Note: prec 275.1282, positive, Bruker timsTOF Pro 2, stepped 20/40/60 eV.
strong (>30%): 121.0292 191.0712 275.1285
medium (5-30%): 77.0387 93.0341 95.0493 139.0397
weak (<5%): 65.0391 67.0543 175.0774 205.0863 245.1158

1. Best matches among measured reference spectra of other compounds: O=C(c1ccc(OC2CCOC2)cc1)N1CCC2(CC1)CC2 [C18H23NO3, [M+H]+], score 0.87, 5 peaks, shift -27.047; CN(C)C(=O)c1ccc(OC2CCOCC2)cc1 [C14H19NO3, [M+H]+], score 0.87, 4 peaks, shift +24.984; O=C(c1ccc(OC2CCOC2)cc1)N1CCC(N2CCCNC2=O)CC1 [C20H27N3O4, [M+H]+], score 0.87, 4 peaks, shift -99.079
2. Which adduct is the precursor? [M+H]+
3. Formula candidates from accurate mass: C7H20FN4O4P (+1.1 ppm), C16H18O4 (+1.5 ppm), C11H21F3O2S (-1.9 ppm), C7H12F2N10 (-1.9 ppm), C7H17F3N6S (+7.9 ppm); 21 CHNOPSFCl formulas within 10 ppm
4. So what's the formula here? C16H18O4
5. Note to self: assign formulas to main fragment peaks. 191.0712 C11H11O3+; 139.0397 C7H7O3+; 121.0292 C7H5O2+; 95.0493 C6H7O+; 93.0341 C6H5O+
6. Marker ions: 77.0387 = phenyl
7. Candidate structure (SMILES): C#CCCOC(=O)c1ccc(OC2CCOCC2)cc1
8. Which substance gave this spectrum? but-3-yn-1-yl 4-(oxan-4-yloxy)benzoate
